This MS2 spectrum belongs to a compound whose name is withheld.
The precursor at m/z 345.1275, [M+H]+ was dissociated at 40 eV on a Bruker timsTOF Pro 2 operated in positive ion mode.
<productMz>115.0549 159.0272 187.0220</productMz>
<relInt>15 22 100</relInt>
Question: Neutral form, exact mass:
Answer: 344.1195
Question: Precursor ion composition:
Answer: C18H21N2O3S+
Question: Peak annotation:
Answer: 187.0220 C11H7OS+, 159.0272 C10H7S+
Question: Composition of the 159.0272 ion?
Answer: C10H7S+
Question: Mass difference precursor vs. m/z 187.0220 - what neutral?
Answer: C7H14N2O2
Question: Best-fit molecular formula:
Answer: C18H20N2O3S
Question: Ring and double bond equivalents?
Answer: 10
Question: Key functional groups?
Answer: amide; alcohol; benzene ring; piperazine; thiophene
Question: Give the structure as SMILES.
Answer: CC(O)C(=O)N1CCN(C(=O)c2cscc2-c2ccccc2)CC1
